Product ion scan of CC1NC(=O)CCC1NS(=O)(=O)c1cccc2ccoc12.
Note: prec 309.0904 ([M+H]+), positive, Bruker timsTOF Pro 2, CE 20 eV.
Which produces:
309.091, 100 [C14H17N2O4S+]
112.076, 99 [C6H10NO+]
180.996, 62 [C8H5O3S+]
117.034, 16 [C8H5O+]
111.092, 16 [C6H11N2+]
292.065, 15 [C14H14NO4S+]
84.081, 6 [C5H10N+]
198.022, 3 [C8H8NO3S+]
70.065, 3 [C4H8N+]
165.001, 3 [C8H5O2S+]
182.992, 3
69.070, 2 [C5H9+]
CCS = 170.0
